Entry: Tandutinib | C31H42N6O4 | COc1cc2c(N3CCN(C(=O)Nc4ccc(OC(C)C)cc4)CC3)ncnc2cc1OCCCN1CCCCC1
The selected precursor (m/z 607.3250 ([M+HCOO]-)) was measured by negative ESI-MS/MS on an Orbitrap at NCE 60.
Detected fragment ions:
174.030=203
187.038=72
188.046=1000
189.054=73
202.062=502
300.159=285
313.167=311
